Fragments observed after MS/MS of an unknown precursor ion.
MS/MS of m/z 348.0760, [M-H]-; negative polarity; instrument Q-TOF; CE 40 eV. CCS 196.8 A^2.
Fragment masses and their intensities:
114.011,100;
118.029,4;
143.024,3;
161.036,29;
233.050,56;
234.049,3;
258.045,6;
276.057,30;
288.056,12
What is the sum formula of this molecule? C16H16ClN3O4
Suggested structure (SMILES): n1(C)cc(Cl)cc1C(=O)Nc1ccc(C(=O)NCCC(=O)O)cc1
